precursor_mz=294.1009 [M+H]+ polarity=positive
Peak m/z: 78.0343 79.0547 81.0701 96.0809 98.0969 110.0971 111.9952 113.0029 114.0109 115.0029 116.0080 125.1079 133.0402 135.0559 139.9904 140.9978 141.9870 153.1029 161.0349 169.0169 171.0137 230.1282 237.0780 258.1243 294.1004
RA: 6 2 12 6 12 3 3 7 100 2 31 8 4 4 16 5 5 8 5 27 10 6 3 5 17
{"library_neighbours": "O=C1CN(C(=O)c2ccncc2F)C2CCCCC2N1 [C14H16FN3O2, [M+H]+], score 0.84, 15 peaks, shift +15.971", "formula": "C14H16ClN3O2", "rdbe": "8", "smiles": "O=C1CN(C(=O)c2ccncc2Cl)C2CCCCC2N1", "instrument": "Bruker timsTOF Pro 2", "collision_energy": "40 eV", "ccs": "173.2"}
